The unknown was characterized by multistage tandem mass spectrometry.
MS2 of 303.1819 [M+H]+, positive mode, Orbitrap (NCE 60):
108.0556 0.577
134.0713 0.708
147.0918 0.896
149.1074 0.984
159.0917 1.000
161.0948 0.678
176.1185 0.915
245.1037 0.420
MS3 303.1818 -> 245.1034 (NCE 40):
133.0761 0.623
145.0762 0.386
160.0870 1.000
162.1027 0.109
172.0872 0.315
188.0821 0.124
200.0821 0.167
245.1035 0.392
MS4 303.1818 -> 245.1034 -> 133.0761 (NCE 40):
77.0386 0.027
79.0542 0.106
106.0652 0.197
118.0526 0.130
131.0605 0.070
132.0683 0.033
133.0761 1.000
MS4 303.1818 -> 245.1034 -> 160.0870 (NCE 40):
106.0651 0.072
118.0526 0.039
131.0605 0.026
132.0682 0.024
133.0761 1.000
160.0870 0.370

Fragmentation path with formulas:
C16H23N4O2+ -(C4H10)-> C12H13N4O2+ -(C4H4N2O2)-> C8H9N2+
C16H23N4O2+ -(C4H10)-> C12H13N4O2+ -(C3H3NO2)-> C9H10N3+
Question: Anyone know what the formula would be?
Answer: C16H22N4O2
Question: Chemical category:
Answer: Carboxylic acids and derivatives / Amino acids, peptides, and analogues
Question: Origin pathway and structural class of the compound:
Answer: Alkaloids > Histidine alkaloids > Imidazole alkaloids
Question: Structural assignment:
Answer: C=CC(C)(C)c1[nH]cnc1C=C1NC(=O)C(C(C)C)NC1=O
Question: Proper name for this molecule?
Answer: Aurantiamine
Question: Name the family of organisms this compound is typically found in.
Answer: Trichocomaceae
